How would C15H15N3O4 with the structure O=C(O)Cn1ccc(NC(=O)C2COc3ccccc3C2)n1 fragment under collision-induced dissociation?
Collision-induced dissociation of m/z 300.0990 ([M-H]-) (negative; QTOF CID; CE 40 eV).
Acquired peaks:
133.066 999
146.061 65
158.061 21
176.072 80
